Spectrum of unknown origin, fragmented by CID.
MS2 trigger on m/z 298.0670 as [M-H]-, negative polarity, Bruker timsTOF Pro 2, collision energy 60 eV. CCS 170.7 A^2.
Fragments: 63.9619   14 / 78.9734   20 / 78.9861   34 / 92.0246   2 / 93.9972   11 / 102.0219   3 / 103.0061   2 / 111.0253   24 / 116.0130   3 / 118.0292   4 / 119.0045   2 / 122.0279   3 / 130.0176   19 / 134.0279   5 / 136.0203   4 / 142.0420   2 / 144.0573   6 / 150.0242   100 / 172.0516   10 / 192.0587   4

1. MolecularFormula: C12H14FN3O3S
2. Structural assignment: CS(=O)(=O)NC1CCN(c2nc3c(F)cccc3o2)C1
